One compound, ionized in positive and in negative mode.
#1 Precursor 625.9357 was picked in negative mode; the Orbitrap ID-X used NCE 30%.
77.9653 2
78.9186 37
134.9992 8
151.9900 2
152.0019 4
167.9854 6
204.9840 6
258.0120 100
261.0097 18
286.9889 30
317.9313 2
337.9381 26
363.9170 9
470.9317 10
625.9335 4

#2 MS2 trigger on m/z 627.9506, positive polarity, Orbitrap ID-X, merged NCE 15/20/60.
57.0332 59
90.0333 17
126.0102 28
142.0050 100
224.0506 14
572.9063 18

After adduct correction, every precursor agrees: 626.9430 from 625.9357 as [M-H]-; 626.9433 from 627.9506 as [M+H]+.
{"formula": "C24H17BrCl2FN3O5S", "fragments": "from the [M-H]- precursor, 134.9992 C3H5NO3S-; 78.9186 Br-", "smiles": "CCC(=O)NS(=O)(=O)c1ccc(NC(=O)Cc2ccc(Br)c(Oc3cc(Cl)cc(C#N)c3)c2F)c(Cl)c1", "name": "Elsulfavirine"}
